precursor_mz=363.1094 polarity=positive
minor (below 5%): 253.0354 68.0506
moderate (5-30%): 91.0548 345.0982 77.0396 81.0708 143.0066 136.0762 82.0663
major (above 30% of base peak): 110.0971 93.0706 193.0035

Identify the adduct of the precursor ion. [M+H]+. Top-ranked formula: C16H18ClF3N2O2. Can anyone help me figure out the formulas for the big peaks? 345.0982 C16H17ClF3N2O+, 193.0035 C8H5ClF3+, 110.0971 C7H12N+. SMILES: O=C(NC(c1ccc(Cl)cc1)C(F)(F)F)N1CCC2CCC(O)C21. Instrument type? Bruker timsTOF Pro 2. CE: 40 eV. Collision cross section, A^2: 181.6.
